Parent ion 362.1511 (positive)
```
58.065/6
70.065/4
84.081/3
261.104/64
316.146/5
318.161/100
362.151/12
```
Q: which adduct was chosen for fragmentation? [M+H]+. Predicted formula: C18H20FN3O4. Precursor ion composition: C18H21FN3O4+. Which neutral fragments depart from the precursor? CO2 (carbon dioxide) to 318.161; CH2O2 (formic acid (or H2O + CO)) to 316.146. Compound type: Organoheterocyclic compounds > Quinolines and derivatives > Quinoline carboxylic acids. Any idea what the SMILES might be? CC1COc2c(N3CCN(C)CC3)c(F)cc3c(=O)c(C(=O)O)cn1c23. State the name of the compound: Levofloxacin. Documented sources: Streptomyces hygroscopicus. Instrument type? Orbitrap ID-X. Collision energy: NCE 30.
